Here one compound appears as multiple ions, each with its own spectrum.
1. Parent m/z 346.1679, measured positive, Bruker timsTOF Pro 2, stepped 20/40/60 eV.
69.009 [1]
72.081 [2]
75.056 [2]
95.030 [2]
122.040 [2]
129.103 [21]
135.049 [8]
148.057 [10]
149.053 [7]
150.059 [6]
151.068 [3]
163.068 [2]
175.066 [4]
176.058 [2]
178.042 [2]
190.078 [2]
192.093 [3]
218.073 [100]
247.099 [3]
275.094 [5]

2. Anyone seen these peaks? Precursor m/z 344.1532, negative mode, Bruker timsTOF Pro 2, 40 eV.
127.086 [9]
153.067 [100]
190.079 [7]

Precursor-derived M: 345.1606 from 346.1679 as [M+H]+; 345.1605 from 344.1532 as [M-H]-.
1. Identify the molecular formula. C17H20FN5O2
2. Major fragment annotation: from the [M+H]+ precursor, 275.094 C13H12FN4O2+; 247.099 C12H12FN4O+; 218.073 C11H9FN3O+; 129.103 C6H13N2O+
3. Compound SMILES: Cc1cc(NC(=O)NCC(=O)NCC2CC2)nn1-c1cccc(F)c1
4. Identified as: N-(cyclopropylmethyl)-2-({[1-(3-fluorophenyl)-5-methyl-1H-pyrazol-3-yl]carbamoyl}amino)acetamide
